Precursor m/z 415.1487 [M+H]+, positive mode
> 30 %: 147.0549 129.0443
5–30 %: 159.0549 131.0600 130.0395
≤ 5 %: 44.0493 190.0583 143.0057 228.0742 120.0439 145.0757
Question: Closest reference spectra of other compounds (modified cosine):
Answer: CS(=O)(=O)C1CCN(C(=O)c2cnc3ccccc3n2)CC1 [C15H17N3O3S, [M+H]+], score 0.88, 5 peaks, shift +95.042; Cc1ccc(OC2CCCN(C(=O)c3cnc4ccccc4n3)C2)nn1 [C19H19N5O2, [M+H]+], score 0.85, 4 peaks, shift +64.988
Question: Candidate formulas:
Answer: C20H17F3N6O (-0.4 ppm), C33H18 (+1.4 ppm), C15H20F2N8O2S (+3.9 ppm); 92 CHNOPSFCl formulas within 5 ppm
Question: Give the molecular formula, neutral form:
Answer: C20H17F3N6O
Question: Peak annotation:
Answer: 190.0583 C7H7F3N3+; 159.0549 C9H7N2O+; 131.0600 C8H7N2+; 129.0443 C8H5N2+; 44.0493 C2H6N+
Question: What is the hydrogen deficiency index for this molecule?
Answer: 14
Question: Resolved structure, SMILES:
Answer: O=C(c1cnc2ccccc2n1)N1CC2CN(c3nccc(C(F)(F)F)n3)CC2C1
Question: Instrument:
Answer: Orbitrap ID-X
Question: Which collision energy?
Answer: 60% (normalized)
